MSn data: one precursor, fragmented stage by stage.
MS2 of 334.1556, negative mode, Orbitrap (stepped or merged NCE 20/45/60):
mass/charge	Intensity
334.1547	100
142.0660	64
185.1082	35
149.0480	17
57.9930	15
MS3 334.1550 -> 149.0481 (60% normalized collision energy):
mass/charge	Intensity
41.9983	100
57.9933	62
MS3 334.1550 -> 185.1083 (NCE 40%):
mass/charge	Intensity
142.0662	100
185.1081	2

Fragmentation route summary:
C20H20N3O2- -(C12H13N2)-> C8H7NO2-
C20H20N3O2- -(C8H7NO2)-> C12H13N2-
adduct: [M-H]-
formula: C20H21N3O2
class: Indoles and derivatives / N-alkylindoles
smiles: CN1CCc2c(c3ccccc3n2Cc2ccc(C(=O)NO)cc2)C1
name: Tubastatin A
